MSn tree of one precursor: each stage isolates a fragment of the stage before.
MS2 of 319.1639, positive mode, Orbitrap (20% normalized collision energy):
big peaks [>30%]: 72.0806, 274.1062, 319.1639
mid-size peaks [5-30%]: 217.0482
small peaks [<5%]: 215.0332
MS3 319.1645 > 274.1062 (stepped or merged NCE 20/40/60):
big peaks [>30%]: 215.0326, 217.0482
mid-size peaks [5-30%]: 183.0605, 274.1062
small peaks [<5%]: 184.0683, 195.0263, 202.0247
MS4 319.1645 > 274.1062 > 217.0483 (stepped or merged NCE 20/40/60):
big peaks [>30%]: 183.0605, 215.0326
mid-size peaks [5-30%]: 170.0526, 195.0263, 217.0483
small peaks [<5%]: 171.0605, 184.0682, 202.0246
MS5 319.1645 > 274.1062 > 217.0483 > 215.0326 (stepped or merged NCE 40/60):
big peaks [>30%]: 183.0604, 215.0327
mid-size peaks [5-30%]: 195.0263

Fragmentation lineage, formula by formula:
C18H24FN2S+ -(C2H7N)-> C16H17FNS+ -(C3H7N)-> C13H10FS+ -(H2)-> C13H8FS+
adduct	[M+H]+
formula	C18H23FN2S
smiles	CN(C)CCN(C)Cc1ccccc1Sc1ccccc1F
